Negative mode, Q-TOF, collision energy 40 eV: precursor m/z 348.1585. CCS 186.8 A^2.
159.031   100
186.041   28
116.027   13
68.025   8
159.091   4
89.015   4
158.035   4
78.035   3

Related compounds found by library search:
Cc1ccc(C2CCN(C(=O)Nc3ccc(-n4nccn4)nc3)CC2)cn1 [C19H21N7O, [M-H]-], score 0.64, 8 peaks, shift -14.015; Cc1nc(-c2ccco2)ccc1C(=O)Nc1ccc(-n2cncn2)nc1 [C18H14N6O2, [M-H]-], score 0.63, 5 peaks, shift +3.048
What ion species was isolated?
[M-H]-
Elemental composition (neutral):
C18H19N7O
Report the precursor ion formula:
C18H18N7O-
For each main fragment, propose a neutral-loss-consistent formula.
186.041 C8H4N5O-; 116.027 C6H2N3-; 68.025 C2H2N3-
Notes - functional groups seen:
urea; pyridine; piperidine
Top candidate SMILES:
O=C(Nc1cccnc1-n1cncn1)N1CCC(c2ccncc2)CC1
